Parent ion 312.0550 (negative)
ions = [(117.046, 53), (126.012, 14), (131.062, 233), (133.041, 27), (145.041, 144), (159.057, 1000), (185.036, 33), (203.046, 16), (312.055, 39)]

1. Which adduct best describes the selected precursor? [M-H]-
2. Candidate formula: C16H12ClN3O2
3. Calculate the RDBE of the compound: 12
4. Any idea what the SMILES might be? O=C(Cn1c(=O)cnc2ccccc21)Nc1ccc(Cl)cc1
5. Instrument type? Orbitrap ID-X
6. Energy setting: NCE 30%
